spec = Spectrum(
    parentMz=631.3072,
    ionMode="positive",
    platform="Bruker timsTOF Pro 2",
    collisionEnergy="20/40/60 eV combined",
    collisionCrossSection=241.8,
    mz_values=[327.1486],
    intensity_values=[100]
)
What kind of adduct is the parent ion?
[2M+Na]+
What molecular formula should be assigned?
C17H21FN2O2
